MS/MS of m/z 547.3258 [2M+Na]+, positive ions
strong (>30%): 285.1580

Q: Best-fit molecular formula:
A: C15H22N2O2
Q: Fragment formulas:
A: 285.1580 C15H22N2NaO2+
Q: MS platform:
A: Bruker timsTOF Pro 2
Q: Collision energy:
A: 20 eV
Q: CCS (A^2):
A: 246.9
